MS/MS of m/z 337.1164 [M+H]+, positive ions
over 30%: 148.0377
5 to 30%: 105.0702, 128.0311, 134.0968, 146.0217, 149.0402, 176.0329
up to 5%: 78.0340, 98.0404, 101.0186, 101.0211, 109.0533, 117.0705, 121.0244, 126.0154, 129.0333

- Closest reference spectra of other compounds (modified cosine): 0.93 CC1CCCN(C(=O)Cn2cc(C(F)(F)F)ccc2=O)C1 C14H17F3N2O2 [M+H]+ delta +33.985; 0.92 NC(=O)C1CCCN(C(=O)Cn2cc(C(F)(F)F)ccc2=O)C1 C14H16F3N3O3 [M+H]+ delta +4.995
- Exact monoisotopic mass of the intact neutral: 336.1086
- What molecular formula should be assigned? C17H15F3N2O2
- Write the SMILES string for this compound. C(C(=O)N1CCc2ccccc2C1)n1cc(C(F)(F)F)ccc1=O
- Instrument: Bruker timsTOF Pro 2
- Collision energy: 60 eV
- CCS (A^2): 172.7
